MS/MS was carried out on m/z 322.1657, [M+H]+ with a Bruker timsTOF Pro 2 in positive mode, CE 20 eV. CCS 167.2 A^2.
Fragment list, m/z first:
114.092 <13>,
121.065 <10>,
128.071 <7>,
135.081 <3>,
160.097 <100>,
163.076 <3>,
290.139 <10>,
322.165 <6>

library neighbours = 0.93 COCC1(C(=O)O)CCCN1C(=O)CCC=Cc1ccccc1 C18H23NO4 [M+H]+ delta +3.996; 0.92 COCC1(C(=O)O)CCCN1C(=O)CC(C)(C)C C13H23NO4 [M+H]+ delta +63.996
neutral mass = 321.1576
formula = C17H23NO5
neutral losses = CH4O (methanol) to 290.139
smiles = COCC1(C(=O)O)CCCN1C(=O)CCc1ccccc1OC
